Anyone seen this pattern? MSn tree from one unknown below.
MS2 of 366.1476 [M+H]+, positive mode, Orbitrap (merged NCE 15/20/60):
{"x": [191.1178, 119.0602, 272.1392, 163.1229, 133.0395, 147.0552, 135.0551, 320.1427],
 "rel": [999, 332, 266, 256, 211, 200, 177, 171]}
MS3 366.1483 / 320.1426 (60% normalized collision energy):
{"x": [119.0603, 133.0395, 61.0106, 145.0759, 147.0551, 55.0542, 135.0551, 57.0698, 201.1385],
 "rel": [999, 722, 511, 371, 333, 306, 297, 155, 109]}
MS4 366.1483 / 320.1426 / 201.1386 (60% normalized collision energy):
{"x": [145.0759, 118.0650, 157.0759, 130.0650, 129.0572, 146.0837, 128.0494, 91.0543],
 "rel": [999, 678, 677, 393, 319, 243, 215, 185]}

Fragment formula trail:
C17H24N3O4S+, minus CH2O2 gives C16H22N3O2S+
formula: C17H23N3O4S
smiles: c1ccc2c(c1)N(C(=O)NC(CCSC)C(=O)O)C(C(C)C)C(=O)N2
